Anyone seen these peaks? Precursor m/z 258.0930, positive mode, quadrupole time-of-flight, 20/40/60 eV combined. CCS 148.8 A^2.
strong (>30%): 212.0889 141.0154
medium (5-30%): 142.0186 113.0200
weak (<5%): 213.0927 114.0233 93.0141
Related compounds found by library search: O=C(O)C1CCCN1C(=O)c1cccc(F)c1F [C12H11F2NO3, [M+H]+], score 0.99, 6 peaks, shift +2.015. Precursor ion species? [M+H]+. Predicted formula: C12H13F2NO3. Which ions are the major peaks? 212.0889 C11H12F2NO+, 141.0154 C7H3F2O+, 113.0200 C6H3F2+. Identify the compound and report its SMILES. CC(C)C(NC(=O)c1c(F)cccc1F)C(=O)O. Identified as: (2S)-2-[(2,6-difluorophenyl)formamido]-3-methylbutanoic acid.
